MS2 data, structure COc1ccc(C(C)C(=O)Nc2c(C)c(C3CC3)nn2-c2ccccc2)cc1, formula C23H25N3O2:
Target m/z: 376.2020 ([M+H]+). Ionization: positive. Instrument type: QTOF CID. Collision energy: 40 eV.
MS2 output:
strong (>30%): 214.135 135.081
medium (5-30%): 105.070
weak (<5%): 376.203 240.114 186.103 173.095 147.092 132.069 130.066 118.065 94.066
Collision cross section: 192.7
